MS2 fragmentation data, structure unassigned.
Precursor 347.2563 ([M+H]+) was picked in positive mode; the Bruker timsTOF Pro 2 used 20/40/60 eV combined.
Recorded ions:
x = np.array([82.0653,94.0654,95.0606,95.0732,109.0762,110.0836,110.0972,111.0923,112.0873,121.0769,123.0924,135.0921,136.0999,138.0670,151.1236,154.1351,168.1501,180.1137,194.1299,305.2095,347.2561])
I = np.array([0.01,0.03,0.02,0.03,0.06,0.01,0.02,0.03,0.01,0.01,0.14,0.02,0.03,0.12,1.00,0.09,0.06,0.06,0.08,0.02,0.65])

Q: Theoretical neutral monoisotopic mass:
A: 346.2481
Q: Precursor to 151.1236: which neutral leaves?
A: C9H16N4O
Q: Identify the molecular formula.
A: C18H30N6O
Q: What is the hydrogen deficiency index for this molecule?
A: 7
Q: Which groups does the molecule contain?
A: urea, pyrazole
Q: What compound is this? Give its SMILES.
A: Cc1nn(C)c(C)c1CC(C)NC(=O)Nc1c(C)nn(C(C)C)c1C
